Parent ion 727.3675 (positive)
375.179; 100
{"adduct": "[2M+Na]+", "formula": "C20H24N4O2", "instrument": "Bruker timsTOF Pro 2", "collision_energy": "40 eV", "ccs": "272.6"}
